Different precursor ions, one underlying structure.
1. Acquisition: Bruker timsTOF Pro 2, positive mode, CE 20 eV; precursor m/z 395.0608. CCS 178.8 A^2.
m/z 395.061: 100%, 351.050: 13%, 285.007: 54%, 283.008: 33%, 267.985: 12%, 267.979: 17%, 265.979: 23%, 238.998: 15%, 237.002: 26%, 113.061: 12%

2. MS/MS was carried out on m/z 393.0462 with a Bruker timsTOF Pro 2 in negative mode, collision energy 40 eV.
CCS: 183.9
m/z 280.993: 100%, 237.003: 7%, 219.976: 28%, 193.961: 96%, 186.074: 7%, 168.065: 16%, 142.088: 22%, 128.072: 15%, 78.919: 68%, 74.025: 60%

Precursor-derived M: 394.0535 from 395.0608 as [M+H]+; 394.0535 from 393.0462 as [M-H]-.
Q: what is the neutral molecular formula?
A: C17H19BrN2O4
Q: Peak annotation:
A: from the [M+H]+ precursor, 283.008 C11H12BrN2O2+, 237.002 C10H10BrN2+, 113.061 C6H9O2+
Q: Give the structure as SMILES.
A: O=C(CC1CCOC1)NC(Cc1c[nH]c2ccc(Br)cc12)C(=O)O
